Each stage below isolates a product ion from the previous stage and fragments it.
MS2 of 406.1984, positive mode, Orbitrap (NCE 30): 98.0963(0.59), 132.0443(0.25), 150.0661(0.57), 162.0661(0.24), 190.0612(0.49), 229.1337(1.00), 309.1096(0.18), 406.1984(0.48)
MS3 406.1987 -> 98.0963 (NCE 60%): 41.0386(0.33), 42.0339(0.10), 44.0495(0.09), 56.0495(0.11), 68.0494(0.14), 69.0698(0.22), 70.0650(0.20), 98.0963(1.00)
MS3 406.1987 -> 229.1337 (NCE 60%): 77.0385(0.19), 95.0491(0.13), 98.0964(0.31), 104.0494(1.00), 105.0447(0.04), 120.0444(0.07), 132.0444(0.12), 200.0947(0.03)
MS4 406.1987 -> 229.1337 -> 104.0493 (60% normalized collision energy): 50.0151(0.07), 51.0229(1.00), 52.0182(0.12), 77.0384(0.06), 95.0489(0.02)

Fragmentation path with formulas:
C21H24N7O2+ -(C15H12N6O2)-> C6H12N+
1. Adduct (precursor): [M+H]+
2. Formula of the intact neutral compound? C21H23N7O2
3. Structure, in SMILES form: Cc1cn2nc(OCC3CCN(C(=O)Cn4nnc5ccccc54)CC3)ccc2n1
